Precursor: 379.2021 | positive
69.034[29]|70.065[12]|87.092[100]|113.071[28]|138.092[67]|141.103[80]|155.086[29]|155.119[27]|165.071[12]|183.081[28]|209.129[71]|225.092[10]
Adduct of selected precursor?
[M+H]+
Top-ranked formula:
C23H26N2O3
Ion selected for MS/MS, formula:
C23H27N2O3+
Product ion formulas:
209.129 C11H17N2O2+; 155.086 C12H11+; 141.103 C7H13N2O+; 138.092 C8H12NO+; 87.092 C4H11N2+
Structure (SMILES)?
O=C(CCOc1ccccc1-c1ccccc1)N1CCN(C(=O)C2CC2)CC1
Which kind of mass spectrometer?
Bruker timsTOF Pro 2
Collision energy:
40 eV
CCS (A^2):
194.9
